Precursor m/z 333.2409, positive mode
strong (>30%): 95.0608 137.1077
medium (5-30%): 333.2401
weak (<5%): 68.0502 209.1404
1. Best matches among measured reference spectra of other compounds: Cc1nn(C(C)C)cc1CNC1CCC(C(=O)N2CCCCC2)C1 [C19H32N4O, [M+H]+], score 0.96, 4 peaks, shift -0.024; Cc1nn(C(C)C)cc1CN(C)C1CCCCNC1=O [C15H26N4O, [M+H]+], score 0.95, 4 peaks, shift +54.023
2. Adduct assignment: [M+H]+
3. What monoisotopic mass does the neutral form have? 332.2325
4. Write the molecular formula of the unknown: C17H28N6O
5. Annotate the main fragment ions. 209.1404 C10H17N4O+, 137.1077 C8H13N2+, 95.0608 C5H7N2+
6. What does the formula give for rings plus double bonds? 7
7. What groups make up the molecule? alcohol, tertiary amine, piperidine, pyrazole
8. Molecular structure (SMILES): c1(CN2CCCC(O)(Cc3nncn3C)C2)cn(C(C)C)nc1C
9. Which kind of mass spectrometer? Bruker timsTOF Pro 2
10. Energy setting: 20/40/60 eV combined
11. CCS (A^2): 182.2
